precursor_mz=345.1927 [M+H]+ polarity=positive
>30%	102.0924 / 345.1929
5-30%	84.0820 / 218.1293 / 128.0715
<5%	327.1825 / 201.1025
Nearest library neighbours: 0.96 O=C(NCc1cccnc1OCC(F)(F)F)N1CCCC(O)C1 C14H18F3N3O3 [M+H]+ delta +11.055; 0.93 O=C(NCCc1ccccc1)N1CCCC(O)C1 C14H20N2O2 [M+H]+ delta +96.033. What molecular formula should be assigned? C18H24N4O3. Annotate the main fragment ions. 218.1293 C12H16N3O+; 102.0924 C5H12NO+; 84.0820 C5H10N+. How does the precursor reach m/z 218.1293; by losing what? C6H9NO2. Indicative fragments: 84.0820 = tetrahydropyridinium (piperidine type). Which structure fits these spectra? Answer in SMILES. CCc1noc(-c2ccc(CCNC(=O)N3CCCC(O)C3)cc2)n1. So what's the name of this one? N-{2-[4-(3-ethyl-1,2,4-oxadiazol-5-yl)phenyl]ethyl}-3-hydroxypiperidine-1-carboxamide. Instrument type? Bruker timsTOF Pro 2. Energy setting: 20 eV. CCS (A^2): 177.2.
